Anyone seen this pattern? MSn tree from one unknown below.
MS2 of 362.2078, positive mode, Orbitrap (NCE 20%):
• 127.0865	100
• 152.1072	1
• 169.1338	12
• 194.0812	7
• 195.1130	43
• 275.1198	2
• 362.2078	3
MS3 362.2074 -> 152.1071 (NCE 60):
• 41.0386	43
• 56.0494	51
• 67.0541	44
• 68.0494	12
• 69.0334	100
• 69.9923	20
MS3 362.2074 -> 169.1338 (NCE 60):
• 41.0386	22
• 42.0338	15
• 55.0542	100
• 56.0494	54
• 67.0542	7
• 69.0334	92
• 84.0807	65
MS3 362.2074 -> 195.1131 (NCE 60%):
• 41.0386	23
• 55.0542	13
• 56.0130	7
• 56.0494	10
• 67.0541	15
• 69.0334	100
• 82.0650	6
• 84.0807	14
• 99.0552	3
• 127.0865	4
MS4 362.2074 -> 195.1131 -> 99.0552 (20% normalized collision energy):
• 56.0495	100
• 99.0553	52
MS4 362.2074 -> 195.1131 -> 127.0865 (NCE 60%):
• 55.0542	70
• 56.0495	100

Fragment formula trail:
C19H28N3O4+ -(C10H14N2O3)-> C9H14NO+
C19H28N3O4+ -(C10H11NO3)-> C9H17N2O+
C19H28N3O4+ -(C9H13NO2)-> C10H15N2O2+ -(C6H8O)-> C4H7N2O+
C19H28N3O4+ -(C9H13NO2)-> C10H15N2O2+ -(C4H4O)-> C6H11N2O+
{"adduct": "[M+H]+", "formula": "C19H27N3O4", "smiles": "CCOc1cc(NC(=O)N2CCC(NC(=O)C3CC3)CC2)ccc1OC"}
